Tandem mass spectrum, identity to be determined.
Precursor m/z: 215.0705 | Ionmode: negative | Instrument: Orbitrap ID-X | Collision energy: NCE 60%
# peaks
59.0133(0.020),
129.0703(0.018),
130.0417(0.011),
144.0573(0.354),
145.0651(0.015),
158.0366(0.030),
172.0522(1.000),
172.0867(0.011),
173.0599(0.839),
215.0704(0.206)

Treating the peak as [M-H]- leaves a neutral of 215.0705 + 1.0073 = 216.0778 Da.
5 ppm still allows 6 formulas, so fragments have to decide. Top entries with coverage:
C7H13N4O2P +0.8 ppm, 99%
C8H12F4O2 +2.0 ppm, 1%
C6H9FN6O2 +3.1 ppm, 100%
C13H12O3 -4.0 ppm, 100%
Candidate C13H12O3 preferred (-4.0 ppm, RDBE 8); candidates such as C6H9FN6O2 achieve the same coverage only with more heteroatom kinds.
Peak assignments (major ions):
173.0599 C11H9O2-, loss of C2H2O
172.0522 C11H8O2-, loss of C2H3O
158.0366 C10H6O2-, loss of C3H5O
144.0573 C10H8O-, loss of C3H3O2
Candidate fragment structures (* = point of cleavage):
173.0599 *c1c(C)cc2cccc(O)c2c1O
172.0522 *c1c(C)cc2cccc(O)c2c1O
158.0366 *c1cc2cccc(O)c2c(O)c1*
Compound: Nepodin. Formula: C13H12O3. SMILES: c1ccc2cc(C)c(C(C)=O)c(O)c2c1O.
Predicted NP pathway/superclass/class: Polyketides / Naphthalenes / Naphthalenes and derivatives
